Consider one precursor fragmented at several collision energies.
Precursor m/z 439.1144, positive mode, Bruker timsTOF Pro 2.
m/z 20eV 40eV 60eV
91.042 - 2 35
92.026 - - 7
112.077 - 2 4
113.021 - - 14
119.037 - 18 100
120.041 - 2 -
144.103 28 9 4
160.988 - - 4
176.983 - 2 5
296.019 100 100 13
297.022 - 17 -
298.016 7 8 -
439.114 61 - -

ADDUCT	[M+H]+
FORMULA	C20H20F2N2O5S
SMILES	COC(=O)C1CCN(C(=O)c2ccc(NS(=O)(=O)c3ccc(F)c(F)c3)cc2)CC1
NAME	methyl 1-[4-(3,4-difluorobenzenesulfonamido)benzoyl]piperidine-4-carboxylate
